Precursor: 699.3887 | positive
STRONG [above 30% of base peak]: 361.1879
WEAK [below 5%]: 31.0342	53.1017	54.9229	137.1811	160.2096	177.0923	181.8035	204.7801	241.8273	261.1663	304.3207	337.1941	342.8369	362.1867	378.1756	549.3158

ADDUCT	[2M+Na]+
FORMULA	C21H26N2O2
FRAGMENTS	361.1879 C21H26N2NaO2+
SMILES	O=C(Cc1cccc2ccccc12)NC1CCCC1N1CCC(O)C1
INSTRUMENT	Bruker timsTOF Pro 2
COLLISION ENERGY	20 eV
CCS	252.1
